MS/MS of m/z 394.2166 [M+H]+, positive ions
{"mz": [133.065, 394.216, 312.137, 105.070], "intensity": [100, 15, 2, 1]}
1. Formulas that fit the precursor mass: C20H29ClFN5 (-0.6 ppm), C20H31N3O3S (+1.8 ppm), C17H29F6NO2 (-2.4 ppm), C17H32ClF4NO2 (+9.0 ppm); 57 CHNOPSFCl formulas within 10 ppm
2. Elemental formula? C20H31N3O3S
3. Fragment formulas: 133.065 C9H9O+
4. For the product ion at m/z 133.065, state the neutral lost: C11H23N3O2S
5. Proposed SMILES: Cc1ccc(C(=O)N2CCN(S(=O)(=O)N(C)C3CCCCC3)CC2)c(C)c1
6. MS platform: Bruker timsTOF Pro 2
7. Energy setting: 20 eV
8. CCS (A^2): 199.3
